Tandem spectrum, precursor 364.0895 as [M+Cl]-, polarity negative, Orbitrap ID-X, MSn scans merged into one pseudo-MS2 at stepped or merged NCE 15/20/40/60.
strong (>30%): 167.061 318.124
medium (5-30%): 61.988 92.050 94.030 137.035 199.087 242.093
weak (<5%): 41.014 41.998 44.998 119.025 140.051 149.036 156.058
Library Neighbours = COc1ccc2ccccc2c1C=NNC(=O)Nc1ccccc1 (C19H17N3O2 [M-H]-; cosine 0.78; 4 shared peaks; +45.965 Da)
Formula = C17H19N3O2S
Smiles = O=C(NCCc1ccncc1)c1ccc(OC2CCSC2)nc1
